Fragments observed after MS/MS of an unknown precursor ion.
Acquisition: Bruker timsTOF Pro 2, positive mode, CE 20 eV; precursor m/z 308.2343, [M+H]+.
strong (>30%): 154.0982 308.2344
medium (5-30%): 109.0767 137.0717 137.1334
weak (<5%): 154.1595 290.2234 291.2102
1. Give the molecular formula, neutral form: C17H29N3O2
2. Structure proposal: Cc1n[nH]c(C)c1CC(=O)NC1(CO)CC(C)CC(C)(C)C1
